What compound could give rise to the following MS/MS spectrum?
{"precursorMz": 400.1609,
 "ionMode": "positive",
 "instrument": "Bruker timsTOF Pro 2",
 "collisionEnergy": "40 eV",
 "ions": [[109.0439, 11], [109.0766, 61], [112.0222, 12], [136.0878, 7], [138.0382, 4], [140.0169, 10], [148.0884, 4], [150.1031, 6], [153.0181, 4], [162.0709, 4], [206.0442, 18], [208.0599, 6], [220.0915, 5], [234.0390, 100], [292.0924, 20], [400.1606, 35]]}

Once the [M+H]+ adduct is accounted for, M = 400.1609 - 1.0073 = 399.1536 Da.
110 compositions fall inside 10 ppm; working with C20H22FN5OS (+1.8 ppm; RDBE 12).
Fragment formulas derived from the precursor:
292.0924 C14H15FN3OS+, loss of C6H8N2
234.0390 C12H9FNOS+, loss of C8H14N4
208.0599 C11H11FNS+, loss of C9H12N4O
206.0442 C11H9FNS+, loss of C9H14N4O
150.1031 C8H12N3+, loss of C12H11FN2OS
140.0169 C6H6NOS+, loss of C14H17FN4
109.0439 C7H6F+, loss of C13H17N5OS; fluorobenzyl
Identified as Cc1nc(Cc2ccc(F)cc2)sc1C(=O)N1CC(N)C(c2ccnn2C)C1 (molecular formula C20H22FN5OS).
